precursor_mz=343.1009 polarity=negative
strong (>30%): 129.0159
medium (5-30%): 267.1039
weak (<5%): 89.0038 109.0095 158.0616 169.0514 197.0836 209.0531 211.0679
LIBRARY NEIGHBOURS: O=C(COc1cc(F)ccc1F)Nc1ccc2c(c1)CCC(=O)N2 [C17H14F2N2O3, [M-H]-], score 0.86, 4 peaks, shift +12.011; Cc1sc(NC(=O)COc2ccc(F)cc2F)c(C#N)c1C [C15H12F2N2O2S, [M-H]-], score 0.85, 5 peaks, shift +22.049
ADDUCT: [M-H]-
FORMULA: C17H14F2N4O2
PRECURSOR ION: C17H13F2N4O2-
SMILES: Cn1cnnc1-c1ccccc1NC(=O)COc1ccc(F)cc1F
INSTRUMENT: Bruker timsTOF Pro 2
COLLISION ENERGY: 40 eV
CCS: 173.3
